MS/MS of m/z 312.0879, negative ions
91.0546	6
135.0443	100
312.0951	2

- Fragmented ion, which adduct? [M-H]-
- Which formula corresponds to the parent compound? C17H15NO5
- Which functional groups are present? ester; amide; benzene ring
- Annotated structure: Cc1ccccc1C(=O)OCC(=O)Nc1ccc2c(c1)OCO2
- Instrument: Orbitrap ID-X
- Collision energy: NCE 30%
